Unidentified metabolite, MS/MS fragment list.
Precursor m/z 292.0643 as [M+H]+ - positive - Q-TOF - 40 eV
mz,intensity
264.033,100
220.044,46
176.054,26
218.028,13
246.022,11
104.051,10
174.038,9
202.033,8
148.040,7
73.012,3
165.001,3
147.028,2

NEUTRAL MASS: 291.0565
PRECURSOR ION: C14H14NO4S+
FRAGMENTS: 264.033 C12H10NO4S+; 220.044 C11H10NO2S+; 176.054 C10H10NS+
NEUTRAL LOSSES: C2H4 (ethylene) to 264.033
FORMULA: C14H13NO4S
RDBE: 9
GROUPS: carboxylic acid; ester; benzene ring; thiazole
SMILES: CCOC(=O)c1sc(-c2cccc(C(=O)O)c2)nc1C
